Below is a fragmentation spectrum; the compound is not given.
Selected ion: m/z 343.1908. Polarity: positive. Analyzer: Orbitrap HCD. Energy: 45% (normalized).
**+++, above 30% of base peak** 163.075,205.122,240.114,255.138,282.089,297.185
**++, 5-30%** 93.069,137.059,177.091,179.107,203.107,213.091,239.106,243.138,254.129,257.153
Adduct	[M+H]+
Neutral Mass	342.1831
Precursor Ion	C21H27O4+
Fragments	255.138 C17H19O2+; 205.122 C13H17O2+; 163.075 C10H11O2+
Neutral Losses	C4H8O2 (C4H8O2) to 255.138
Formula	C21H26O4
Rdbe	9
Class	Steroids and steroid derivatives
Groups	lactone, phenol, methoxy, benzene ring
Smiles	COc1c(C(C)C)cc(O)c2c1CCC1C3=C(CCC21C)C(=O)OC3
Name	Neotriptophenolide
Main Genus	Tripterygium
